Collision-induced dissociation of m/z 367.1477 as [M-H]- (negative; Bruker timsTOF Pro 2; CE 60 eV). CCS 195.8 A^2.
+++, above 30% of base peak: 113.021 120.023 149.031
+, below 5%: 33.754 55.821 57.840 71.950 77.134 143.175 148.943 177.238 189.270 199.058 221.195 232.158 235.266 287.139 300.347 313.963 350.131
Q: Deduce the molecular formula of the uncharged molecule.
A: C18H22F2N2O4
Q: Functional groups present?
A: carboxylic acid, amide, benzene ring, piperidine, aryl fluoride
Q: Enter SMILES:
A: OC(=O)CCN(Cc1cccc(F)c1F)C(=O)C1CCN(C(C)=O)CC1
